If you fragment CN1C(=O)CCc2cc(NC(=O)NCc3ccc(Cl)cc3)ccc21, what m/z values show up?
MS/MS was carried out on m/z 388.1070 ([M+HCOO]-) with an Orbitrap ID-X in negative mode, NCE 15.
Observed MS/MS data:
44.998 <28>;
138.011 <20>;
166.006 <51>;
175.087 <151>;
342.100 <1000>
